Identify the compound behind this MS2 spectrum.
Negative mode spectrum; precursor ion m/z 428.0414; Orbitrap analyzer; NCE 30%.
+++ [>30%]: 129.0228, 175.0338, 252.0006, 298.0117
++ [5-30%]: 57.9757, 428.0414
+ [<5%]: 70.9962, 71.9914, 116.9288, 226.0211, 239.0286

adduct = [M-H]-
formula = C19H16ClN5OS2
smiles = Cc1nn(-c2nc(CC(=O)Nc3nc(-c4ccccc4)cs3)cs2)c(C)c1Cl
